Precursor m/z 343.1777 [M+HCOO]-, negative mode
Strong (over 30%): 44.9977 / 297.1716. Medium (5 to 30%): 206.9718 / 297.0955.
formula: C17H22N4O
fragments: 297.1716 C17H21N4O-
neutral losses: CH2O2 (formic acid from the adduct) to 297.1716
rdbe: 9
smiles: CC(=O)Nc1cccc(C(C)NCc2cnc3n2CCC3)c1
instrument: Orbitrap ID-X
collision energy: NCE 20%
